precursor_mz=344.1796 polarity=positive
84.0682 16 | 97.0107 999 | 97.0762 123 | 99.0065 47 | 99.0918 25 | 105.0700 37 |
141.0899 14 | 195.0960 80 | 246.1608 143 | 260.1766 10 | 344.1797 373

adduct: [M+H]+
candidate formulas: C19H25N3OS (+1.4 ppm), C10H26ClN7O4 (-3.4 ppm), C14H25F4N3S (+5.2 ppm), C13H27F2N3O3S (-5.2 ppm); 43 CHNOPSFCl formulas within 10 ppm
formula: C19H25N3OS
smiles: Cc1ccc(CNC(=O)CN2CCN(Cc3cccs3)CC2)cc1
instrument: Bruker timsTOF Pro 2
collision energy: 20/40/60 eV combined
ccs: 186.2
